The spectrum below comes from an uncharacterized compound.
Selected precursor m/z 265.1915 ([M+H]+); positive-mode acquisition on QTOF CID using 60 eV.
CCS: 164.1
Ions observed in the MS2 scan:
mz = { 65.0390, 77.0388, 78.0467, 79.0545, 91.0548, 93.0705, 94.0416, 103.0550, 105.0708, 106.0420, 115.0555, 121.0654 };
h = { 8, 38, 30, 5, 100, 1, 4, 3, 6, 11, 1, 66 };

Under [M+H]+, neutral M equals 265.1915 - 1.0073 = 264.1842 Da.
10 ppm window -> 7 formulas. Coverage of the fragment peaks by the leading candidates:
C8H24N8S -0.9 ppm, 0%
C15H24N2O2 +1.7 ppm, 99%
C13H29O3P -4.6 ppm, 0%
C10H25ClN6 +4.9 ppm, 28%
C8H21FN8O +7.5 ppm, 17%
Fragments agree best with C15H24N2O2, which has 5 rings plus double bonds and a +1.7 ppm error.
Fragments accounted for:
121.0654 C8H9O+, loss of C7H16N2O
106.0420 C7H6O+, loss of C8H19N2O
105.0708 C8H9+, loss of C7H16N2O2
91.0548 C7H7+, loss of C8H18N2O2; benzyl/tropylium
78.0467 C6H6+, loss of C9H19N2O2
77.0388 C6H5+, loss of C9H20N2O2; phenyl
65.0390 C5H5+, loss of C10H20N2O2
This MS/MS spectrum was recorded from C(=O)(CN(C)C)NC(C)(C)Cc1cccc(OC)c1, which has the formula C15H24N2O2.
